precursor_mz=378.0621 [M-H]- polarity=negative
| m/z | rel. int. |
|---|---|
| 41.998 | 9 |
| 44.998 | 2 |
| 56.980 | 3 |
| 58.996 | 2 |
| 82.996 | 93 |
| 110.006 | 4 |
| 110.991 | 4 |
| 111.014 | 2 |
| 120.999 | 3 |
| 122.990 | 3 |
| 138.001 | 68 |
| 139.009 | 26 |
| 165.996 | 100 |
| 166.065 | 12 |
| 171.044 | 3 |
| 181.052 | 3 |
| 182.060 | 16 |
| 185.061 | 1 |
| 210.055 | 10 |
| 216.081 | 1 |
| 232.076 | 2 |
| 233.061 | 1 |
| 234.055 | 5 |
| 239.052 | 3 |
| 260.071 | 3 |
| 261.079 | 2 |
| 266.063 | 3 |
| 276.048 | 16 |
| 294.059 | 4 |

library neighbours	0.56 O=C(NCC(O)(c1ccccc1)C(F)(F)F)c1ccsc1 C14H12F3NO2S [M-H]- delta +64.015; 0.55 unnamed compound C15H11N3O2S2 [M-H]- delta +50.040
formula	C21H17NO2S2
fragments	165.996 C7H4NO2S-, 138.001 C6H4NOS-, 82.996 C4H3S-
smiles	O=C(NCC(O)(c1ccsc1)c1cccs1)c1cccc2ccccc12
instrument	Orbitrap ID-X
collision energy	NCE 60
